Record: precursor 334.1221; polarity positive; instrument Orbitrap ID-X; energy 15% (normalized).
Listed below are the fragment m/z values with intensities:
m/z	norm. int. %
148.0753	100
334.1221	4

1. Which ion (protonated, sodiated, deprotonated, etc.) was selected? [M+H]+
2. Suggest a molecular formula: C16H19N3O3S
3. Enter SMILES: n1c(NC(=O)c2ccc(N(C)C)cc2)sc(C(=O)OCC)c1C
